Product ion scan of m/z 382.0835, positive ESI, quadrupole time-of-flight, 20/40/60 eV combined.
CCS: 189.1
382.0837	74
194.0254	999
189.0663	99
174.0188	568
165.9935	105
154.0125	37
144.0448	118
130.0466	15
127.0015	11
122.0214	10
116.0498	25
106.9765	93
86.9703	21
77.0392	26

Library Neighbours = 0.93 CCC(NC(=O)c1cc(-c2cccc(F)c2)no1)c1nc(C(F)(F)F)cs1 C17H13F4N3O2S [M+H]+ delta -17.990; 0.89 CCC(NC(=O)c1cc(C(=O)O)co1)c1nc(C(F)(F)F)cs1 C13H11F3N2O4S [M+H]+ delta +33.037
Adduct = [M+H]+
Neutral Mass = 381.0759
Formula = C17H14F3N3O2S
Fragments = 194.0254 C7H7F3NS+, 189.0663 C10H9N2O2+, 174.0188 C7H6F2NS+, 165.9935 C5H3F3NS+, 154.0125 C7H5FNS+, 144.0448 C9H6NO+
Smiles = CCC(NC(=O)c1cc(-c2ccccc2)no1)c1nc(C(F)(F)F)cs1
Name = 3-phenyl-N-{1-[4-(trifluoromethyl)-1,3-thiazol-2-yl]propyl}-1,2-oxazole-5-carboxamide
